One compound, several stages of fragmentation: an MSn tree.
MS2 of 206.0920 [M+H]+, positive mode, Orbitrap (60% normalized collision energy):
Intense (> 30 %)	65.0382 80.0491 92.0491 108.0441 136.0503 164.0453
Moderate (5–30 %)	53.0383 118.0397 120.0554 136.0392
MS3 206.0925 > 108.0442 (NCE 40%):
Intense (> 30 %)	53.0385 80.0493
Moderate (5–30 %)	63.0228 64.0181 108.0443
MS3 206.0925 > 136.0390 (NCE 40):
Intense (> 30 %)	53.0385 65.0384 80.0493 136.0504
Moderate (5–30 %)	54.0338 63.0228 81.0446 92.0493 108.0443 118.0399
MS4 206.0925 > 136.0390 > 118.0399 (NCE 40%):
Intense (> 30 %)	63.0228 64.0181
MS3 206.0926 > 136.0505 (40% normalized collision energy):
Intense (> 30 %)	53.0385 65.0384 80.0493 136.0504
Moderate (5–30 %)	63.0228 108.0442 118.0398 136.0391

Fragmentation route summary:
C10H12N3O2+ -(C4H6O)-> C6H6N3O+
Formula: C10H11N3O2
Smiles: CC(C)n1ncc2cc(C(=O)O)cnc21
Name: 1-isopropyl-1H-pyrazolo[3,4-b]pyridine-5-carboxylic acid
